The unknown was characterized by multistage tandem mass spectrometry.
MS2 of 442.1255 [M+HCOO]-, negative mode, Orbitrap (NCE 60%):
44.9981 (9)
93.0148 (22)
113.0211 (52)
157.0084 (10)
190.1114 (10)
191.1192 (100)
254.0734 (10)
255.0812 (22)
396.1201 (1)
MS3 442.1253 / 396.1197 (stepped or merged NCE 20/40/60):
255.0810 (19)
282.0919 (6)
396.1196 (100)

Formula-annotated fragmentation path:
C19H22F2N3O5S-, minus CH2O2 gives C18H20F2N3O3S-
{"formula": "C18H21F2N3O3S", "smiles": "CC(C)CN1CCn2cc(S(=O)(=O)NCc3ccc(F)cc3F)cc2C1=O"}
